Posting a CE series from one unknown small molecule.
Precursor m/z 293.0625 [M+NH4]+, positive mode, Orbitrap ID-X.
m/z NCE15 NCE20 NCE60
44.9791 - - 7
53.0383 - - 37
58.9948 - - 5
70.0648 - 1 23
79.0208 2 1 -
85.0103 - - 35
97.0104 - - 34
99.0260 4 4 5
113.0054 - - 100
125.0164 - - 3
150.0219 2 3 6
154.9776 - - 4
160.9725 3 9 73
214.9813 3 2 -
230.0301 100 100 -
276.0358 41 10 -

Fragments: 276.0358 C10H14NO4S2+; 230.0301 C9H12NO2S2+; 160.9725 C5H5O2S2+; 97.0104 C5H5S+; 85.0103 C4H5S+; 70.0648 C4H8N+; 53.0383 C4H5+
Formula: C10H13NO4S2
Smiles: Cc1ccc(S(=O)(=O)N2CCCC2C(=O)O)s1
